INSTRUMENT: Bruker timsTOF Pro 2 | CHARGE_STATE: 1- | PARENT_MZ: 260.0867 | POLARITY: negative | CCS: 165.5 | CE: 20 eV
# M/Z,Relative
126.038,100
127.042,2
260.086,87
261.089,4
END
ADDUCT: [M-H]-
FORMULA: C13H15N3OS
GROUPS: amide, pyridine, thiazole
SMILES: CCCc1ncc(C(=O)Nc2ccnc(C)c2)s1
NAME: N-(2-methylpyridin-4-yl)-2-propyl-1,3-thiazole-5-carboxamide
